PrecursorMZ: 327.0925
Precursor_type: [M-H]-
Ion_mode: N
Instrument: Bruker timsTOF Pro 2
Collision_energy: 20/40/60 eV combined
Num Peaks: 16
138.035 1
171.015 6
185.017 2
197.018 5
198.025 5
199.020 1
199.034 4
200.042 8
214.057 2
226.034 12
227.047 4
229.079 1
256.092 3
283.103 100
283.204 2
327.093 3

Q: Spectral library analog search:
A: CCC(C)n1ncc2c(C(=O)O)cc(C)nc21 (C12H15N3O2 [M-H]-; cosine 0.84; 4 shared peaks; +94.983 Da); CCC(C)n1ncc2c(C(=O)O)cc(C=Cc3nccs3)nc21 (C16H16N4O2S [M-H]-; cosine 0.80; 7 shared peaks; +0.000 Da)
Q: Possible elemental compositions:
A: C16H16N4O2S (+1.2 ppm), C11H11F3N8O (-3.1 ppm), C14H21N2O3PS (-3.9 ppm), C10H18ClF5N2O2 (+6.3 ppm); 73 CHNOPSFCl formulas within 10 ppm
Q: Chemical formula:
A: C16H16N4O2S
Q: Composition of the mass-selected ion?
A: C16H15N4O2S-
Q: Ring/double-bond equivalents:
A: 11
Q: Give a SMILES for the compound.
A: C(=O)(O)c1cc(C=Cc2cncs2)nc2c1cnn2C(C)CC
